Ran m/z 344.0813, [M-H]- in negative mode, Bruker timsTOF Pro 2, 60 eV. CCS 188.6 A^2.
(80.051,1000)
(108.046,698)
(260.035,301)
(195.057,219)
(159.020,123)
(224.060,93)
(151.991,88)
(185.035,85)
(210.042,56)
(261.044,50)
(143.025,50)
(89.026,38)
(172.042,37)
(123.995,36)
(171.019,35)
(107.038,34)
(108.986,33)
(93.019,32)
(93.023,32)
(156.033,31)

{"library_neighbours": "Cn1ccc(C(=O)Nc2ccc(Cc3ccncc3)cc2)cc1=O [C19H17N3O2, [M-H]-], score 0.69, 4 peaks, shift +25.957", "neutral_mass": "345.0880", "formula": "C17H16ClN3O3", "fragments": "195.057 C12H7N2O-, 159.020 C8H3N2O2-, 151.991 C7H3ClNO-, 108.046 C6H6NO-, 80.051 C5H6N-", "groups": "amide, benzene ring, pyridine, aryl chloride", "smiles": "Cn1ccc(C(=O)Nc2ccc(C(=O)NC3CC3)c(Cl)c2)cc1=O"}
